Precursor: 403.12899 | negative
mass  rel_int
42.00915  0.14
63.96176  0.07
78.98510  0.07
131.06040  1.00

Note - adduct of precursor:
[M+Cl]-
What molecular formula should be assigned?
C18H20N6O3
What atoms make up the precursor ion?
C18H20ClN6O3-
Enter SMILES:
COCCOc1cc(C(=O)NCc2nnnn2-c2ccc(C)cc2)ccn1
Instrument:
Orbitrap ID-X
CE:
NCE 60
